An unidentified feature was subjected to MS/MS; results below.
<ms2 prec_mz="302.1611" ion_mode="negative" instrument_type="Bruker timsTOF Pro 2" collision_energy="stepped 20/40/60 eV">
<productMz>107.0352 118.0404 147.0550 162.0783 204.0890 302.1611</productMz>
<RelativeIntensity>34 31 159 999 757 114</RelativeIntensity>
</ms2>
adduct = [M-H]-
formula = C15H21N5O2
smiles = Cn1ccnc1-c1cc(NC(=O)CC2(O)CCCCC2)[nH]n1
